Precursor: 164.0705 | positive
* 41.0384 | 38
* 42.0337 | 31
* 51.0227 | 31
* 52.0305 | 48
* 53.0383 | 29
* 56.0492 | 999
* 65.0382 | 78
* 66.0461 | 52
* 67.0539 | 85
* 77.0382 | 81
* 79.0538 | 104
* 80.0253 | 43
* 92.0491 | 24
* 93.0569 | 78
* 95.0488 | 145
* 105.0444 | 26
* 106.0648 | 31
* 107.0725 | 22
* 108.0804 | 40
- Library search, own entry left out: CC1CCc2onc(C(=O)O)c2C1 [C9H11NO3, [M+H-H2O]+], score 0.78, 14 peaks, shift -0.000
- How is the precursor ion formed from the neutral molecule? [M+H-H2O]+
- Formula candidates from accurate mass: C9H11NO3 (-0.6 ppm), C7H13F2NS (+0.6 ppm), C4H12ClN5O (+4.1 ppm)
- Which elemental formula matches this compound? C9H11NO3
- Structure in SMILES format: Cc1cc(C)n(C)c(=O)c1C(=O)O
- MS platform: Orbitrap ID-X
- Collision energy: 60% (normalized)
